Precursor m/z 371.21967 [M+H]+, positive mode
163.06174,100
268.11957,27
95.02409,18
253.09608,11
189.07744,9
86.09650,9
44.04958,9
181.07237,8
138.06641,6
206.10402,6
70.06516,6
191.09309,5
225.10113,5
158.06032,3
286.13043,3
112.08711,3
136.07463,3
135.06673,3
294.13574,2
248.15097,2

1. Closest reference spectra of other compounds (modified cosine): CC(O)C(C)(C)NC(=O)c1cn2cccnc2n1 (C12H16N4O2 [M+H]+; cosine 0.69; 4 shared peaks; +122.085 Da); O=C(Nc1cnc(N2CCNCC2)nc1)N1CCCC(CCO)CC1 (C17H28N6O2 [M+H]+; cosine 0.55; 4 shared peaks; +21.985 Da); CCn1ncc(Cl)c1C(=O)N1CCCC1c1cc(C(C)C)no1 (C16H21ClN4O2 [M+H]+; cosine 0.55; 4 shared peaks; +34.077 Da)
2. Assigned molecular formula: C19H26N6O2
3. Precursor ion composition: C19H27N6O2+
4. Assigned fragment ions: 268.11957 C14H14N5O+; 189.07744 C9H9N4O+; 163.06174 C7H7N4O+
5. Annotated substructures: amide; methoxy; tertiary amine; benzene ring; piperazine; pyrimidine
6. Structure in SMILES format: COc1ccc(NC(=O)c2cnc(N3CCN(C(C)C)CC3)nc2N)cc1
7. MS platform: Orbitrap ID-X
8. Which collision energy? 60% (normalized)
